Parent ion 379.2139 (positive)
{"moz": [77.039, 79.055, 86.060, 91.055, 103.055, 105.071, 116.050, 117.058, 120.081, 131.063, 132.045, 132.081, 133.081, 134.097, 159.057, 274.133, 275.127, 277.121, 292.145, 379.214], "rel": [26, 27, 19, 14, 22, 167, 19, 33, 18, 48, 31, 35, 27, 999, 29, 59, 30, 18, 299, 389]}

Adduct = [M+H]+
Formula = C22H26N4O2
Fragments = 292.145 C18H18N3O+; 274.133 C18H16N3+; 134.097 C9H12N+; 132.081 C9H10N+; 105.071 C8H9+
Neutral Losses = C4H9NO (morpholine) to 292.145
Groups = tertiary amine; aniline nitrogen; benzene ring; morpholine
Smiles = Cc1cccc(C)c1NCc1nc(-c2ccc(CN3CCOCC3)cc2)no1
Name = 2,6-dimethyl-N-[(3-{4-[(morpholin-4-yl)methyl]phenyl}-1,2,4-oxadiazol-5-yl)methyl]aniline
Instrument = Bruker timsTOF Pro 2
Collision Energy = 20/40/60 eV combined
Ccs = 207.7
